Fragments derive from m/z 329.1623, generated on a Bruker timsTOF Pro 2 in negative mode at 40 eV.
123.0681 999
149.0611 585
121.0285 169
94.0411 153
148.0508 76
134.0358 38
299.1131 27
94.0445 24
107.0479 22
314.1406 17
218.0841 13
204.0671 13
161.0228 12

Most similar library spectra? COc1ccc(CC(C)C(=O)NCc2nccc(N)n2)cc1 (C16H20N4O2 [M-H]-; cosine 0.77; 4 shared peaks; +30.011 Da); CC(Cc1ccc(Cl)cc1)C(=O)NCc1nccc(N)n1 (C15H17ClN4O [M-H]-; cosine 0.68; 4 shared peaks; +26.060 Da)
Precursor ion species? [M-H]-
What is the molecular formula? C17H22N4O3
Product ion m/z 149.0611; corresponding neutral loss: C8H12N4O
What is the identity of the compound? N-[(4-aminopyrimidin-2-yl)methyl]-3-(3,4-dimethoxyphenyl)-2-methylpropanamide
Structure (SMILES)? COc1ccc(CC(C)C(=O)NCc2nccc(N)n2)cc1OC
